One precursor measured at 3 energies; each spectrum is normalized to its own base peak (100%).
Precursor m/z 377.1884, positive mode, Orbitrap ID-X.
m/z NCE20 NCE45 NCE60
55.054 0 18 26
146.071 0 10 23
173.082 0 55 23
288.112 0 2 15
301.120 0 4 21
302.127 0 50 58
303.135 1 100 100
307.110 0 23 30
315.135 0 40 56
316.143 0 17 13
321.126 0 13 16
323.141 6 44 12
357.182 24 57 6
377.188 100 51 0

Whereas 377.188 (C21H22FN6+) is the most intense fragment under gentle conditions, 303.135 (C17H15N6+) prevails under harsh ones.
What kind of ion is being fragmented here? [M+H]+. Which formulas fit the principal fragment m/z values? 357.182 C21H21N6+; 323.141 C17H16FN6+; 321.126 C17H14FN6+; 316.143 C18H16N6+; 315.135 C18H15N6+; 307.110 C16H12FN6+; 303.135 C17H15N6+; 302.127 C17H14N6+. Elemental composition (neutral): C21H21FN6. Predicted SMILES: Cc1c(F)c(Nc2ccc(-c3cn(C)cn3)cn2)cc2c1ncn2CC1CC1.
